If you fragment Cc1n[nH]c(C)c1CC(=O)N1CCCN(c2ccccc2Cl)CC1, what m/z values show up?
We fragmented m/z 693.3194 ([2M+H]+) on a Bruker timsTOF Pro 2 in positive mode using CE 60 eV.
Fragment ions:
211.100	100
347.164	83
109.077	69
194.129	39
154.042	19
220.144	13
137.072	6
Ion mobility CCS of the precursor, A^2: 266.0
